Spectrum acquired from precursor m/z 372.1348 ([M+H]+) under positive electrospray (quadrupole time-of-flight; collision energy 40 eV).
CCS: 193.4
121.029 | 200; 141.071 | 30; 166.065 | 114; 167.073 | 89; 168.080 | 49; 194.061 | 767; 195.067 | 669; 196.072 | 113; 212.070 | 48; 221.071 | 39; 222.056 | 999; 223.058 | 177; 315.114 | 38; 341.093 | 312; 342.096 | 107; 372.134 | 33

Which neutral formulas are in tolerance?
C22H17N3O3 (+1.4 ppm), C8H19F5N7O2P (+4.6 ppm), C8H21ClF3N7O4 (-5.5 ppm), C9H21F4N5O4S (+6.7 ppm), C10H14F5N9O (+9.1 ppm); 97 CHNOPSFCl formulas within 10 ppm
Anyone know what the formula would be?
C22H17N3O3
Output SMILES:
CNC(=O)c1ccc(NC(=O)c2cc(-c3ccco3)nc3ccccc23)cc1
